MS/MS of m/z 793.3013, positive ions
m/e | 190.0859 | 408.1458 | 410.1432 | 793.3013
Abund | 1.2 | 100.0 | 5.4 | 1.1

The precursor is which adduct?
[2M+Na]+
Which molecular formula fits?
C21H24ClN3O2
Which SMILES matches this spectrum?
O=C(CN1CCCCCCC1=O)NC(c1cccc(Cl)c1)c1ccccn1
Instrument:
Bruker timsTOF Pro 2
Energy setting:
stepped 20/40/60 eV
CCS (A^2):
273.7
